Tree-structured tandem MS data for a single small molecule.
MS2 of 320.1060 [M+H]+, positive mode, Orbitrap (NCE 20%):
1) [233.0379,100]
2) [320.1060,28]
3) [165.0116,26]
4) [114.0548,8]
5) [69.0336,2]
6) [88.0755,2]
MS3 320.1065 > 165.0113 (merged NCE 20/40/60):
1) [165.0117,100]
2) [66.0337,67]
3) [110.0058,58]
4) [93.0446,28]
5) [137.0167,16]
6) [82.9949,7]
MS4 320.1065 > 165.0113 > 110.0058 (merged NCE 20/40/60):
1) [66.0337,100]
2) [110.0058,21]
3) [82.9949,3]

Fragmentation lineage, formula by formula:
C15H18N3O3S+ -(C8H13NO2)-> C7H5N2OS+ -(C2HNO)-> C5H4NS+
{"formula": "C15H17N3O3S", "smiles": "O1CCN(C(=O)c2sc(NC(=O)C3CC3)c(C#N)c2C)CC1"}
